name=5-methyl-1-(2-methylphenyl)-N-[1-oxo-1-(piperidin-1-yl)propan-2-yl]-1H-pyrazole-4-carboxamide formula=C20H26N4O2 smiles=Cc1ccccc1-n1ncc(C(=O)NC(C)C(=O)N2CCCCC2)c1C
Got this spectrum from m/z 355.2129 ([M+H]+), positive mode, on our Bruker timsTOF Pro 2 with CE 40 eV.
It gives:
'86.0969': 89 C5H12N+, '132.0817': 94, '171.0924': 26 C11H11N2+, '173.1086': 47 C11H13N2+, '199.0874': 1000 C12H11N2O+, '242.1293': 829 C14H16N3O+
CCS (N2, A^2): 197.7
